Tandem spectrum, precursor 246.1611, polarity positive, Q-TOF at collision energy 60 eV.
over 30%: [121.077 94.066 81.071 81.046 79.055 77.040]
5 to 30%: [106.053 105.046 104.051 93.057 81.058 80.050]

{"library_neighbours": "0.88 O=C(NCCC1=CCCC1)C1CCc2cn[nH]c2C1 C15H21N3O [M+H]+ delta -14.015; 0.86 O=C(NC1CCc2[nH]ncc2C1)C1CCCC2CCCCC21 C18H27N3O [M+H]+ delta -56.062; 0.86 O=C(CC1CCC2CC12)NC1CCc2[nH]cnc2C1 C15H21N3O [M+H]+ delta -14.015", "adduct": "[M+H]+", "formula": "C14H19N3O", "smiles": "O=C(NC1CC2CC2C1)C1CCc2cn[nH]c2C1"}
